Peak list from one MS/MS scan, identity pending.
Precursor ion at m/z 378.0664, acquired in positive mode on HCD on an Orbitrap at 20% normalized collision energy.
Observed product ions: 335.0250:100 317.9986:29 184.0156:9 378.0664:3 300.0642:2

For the [M+H]+ case the neutral comes to 378.0664 - 1.0073 = 377.0591 Da.
Note: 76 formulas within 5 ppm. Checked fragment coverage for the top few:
C15H12FN5O4S -0.7 ppm, 100%
C9H11F4N5O7 -0.9 ppm, 100%
C15H18ClF2N3S2 -2.0 ppm, 100%
C17H16ClN3O3S -2.6 ppm, 100%
Tie-break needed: C17H16ClN3O3S = C9H11F4N5O7 on fragment coverage. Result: C17H16ClN3O3S (-2.6 ppm, RDBE 11).
Fragment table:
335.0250 C15H12ClN2O3S+, loss of C2H5N
317.9986 C15H9ClNO3S+, loss of C2H8N2
184.0156 C8H7ClNO2+, loss of C9H10N2OS
Formula C17H16ClN3O3S - structure CN1CCc2c(sc3c2C(=O)NC(c2cc4c(cc2Cl)OCO4)N3)C1.
